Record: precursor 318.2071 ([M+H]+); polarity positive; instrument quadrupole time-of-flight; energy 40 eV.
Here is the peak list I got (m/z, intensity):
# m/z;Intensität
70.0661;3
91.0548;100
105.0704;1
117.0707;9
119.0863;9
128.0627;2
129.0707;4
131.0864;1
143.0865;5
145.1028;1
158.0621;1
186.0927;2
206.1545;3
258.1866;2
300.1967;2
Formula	C19H27NO3
Smiles	O=C(CC1(CO)CC1)N1CCC(OCCCc2ccccc2)C1
Name	2-[1-(hydroxymethyl)cyclopropyl]-1-[3-(3-phenylpropoxy)pyrrolidin-1-yl]ethan-1-one
